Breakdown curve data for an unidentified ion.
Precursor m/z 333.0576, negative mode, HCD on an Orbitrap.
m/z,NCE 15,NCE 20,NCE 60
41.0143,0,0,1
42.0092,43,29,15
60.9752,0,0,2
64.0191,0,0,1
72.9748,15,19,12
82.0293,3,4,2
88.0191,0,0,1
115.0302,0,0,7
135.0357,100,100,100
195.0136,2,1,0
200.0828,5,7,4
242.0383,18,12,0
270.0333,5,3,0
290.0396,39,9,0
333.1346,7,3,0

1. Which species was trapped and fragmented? [M-H]-
2. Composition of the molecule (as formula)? C13H11FN6O2S
3. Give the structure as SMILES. c1(NC(=O)CSc2nnnn2-c2ccccc2F)cc(C)on1
